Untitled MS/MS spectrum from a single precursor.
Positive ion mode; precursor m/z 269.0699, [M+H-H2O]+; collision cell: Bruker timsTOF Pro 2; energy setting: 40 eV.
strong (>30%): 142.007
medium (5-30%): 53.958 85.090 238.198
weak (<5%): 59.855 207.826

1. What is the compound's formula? C12H15ClN2O4
2. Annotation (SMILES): Cn1cc(Cl)cc1C(=O)N1CCOCC1CC(=O)O
3. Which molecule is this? 2-[4-(4-chloro-1-methyl-1H-pyrrole-2-carbonyl)morpholin-3-yl]acetic acid
